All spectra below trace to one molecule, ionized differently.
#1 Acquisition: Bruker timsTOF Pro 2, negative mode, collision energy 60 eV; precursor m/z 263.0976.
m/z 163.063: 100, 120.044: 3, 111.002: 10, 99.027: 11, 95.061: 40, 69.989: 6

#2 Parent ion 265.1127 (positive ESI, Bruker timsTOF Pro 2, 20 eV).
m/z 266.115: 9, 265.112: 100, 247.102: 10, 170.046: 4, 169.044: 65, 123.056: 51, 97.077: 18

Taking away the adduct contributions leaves 264.1049 from 263.0976 as [M-H]-, 264.1054 from 265.1127 as [M+H]+.
Chemical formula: C12H16N4OS. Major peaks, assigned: from the [M-H]- precursor, 111.002 C4H3N2S-, 95.061 C5H7N2-. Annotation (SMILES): C(=O)(Nc1nc(CCC)cs1)c1cc(C)nn1C.
